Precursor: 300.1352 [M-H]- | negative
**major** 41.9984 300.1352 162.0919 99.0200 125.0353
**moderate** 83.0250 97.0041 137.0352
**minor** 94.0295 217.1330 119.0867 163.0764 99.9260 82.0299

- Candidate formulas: C14H21F2N3S (+0.2 ppm), C16H19N3O3 (-0.5 ppm), C8H21ClFN7O2 (-1.5 ppm), C8H23N5O5S (+1.6 ppm), C11H22F3N3OS (-3.6 ppm); 15 CHNOPSFCl formulas within 5 ppm
- Which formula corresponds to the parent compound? C16H19N3O3
- Elemental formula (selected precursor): C16H18N3O3-
- Assign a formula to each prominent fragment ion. 162.0919 C10H12NO-, 125.0353 C5H5N2O2-, 99.0200 C3H3N2O2-, 83.0250 C3H3N2O-, 41.9984 CNO-
- What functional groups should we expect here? amide, imide, urea, benzene ring
- Output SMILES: N1(C2CN(C(=O)c3ccc(CCC)cc3)C2)C(=O)CNC1=O
- Substance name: 3-[1-(4-propylbenzoyl)azetidin-3-yl]imidazolidine-2,4-dione
- Which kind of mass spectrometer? Orbitrap ID-X, MSn scans merged into one pseudo-MS2
- CE: merged NCE 20/30/40/60
